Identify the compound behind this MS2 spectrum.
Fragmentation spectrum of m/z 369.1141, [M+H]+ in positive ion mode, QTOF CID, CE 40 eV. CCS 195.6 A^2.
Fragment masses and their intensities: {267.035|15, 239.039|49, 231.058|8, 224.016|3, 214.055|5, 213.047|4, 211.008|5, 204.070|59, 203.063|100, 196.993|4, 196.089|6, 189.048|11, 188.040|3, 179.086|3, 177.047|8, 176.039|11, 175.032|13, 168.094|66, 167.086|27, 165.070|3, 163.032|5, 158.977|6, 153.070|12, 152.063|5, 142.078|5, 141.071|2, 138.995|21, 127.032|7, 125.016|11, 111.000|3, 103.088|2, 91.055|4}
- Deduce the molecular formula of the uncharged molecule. C18H22Cl2N2O2
- Enter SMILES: CC(CC(N)=O)NC(=O)C1C(C=C(Cl)c2ccc(Cl)cc2)C1(C)C
